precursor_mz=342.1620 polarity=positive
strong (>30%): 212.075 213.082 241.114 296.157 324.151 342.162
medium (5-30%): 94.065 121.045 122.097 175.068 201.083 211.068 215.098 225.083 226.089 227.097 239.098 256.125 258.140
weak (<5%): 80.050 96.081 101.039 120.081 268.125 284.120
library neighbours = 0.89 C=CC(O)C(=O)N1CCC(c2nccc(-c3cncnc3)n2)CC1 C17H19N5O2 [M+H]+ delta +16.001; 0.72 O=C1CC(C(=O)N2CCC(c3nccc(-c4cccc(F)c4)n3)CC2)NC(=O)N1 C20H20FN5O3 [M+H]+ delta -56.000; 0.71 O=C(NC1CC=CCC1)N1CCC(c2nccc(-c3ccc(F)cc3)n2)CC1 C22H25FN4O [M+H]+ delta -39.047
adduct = [M+H]+
candidate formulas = C13H28ClN3O3S (+2.1 ppm), C19H20FN3O2 (+2.3 ppm), C16H24FN3O2S (-7.6 ppm); 45 CHNOPSFCl formulas within 10 ppm
formula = C19H20FN3O2
groups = amide, alcohol, benzene ring, piperidine, pyrimidine, aryl fluoride
name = 1-{4-[4-(4-fluorophenyl)pyrimidin-2-yl]piperidin-1-yl}-2-hydroxybut-3-en-1-one
smiles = C=CC(O)C(=O)N1CCC(c2nccc(-c3ccc(F)cc3)n2)CC1
instrument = Bruker timsTOF Pro 2
collision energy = 20/40/60 eV combined
ccs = 181.7
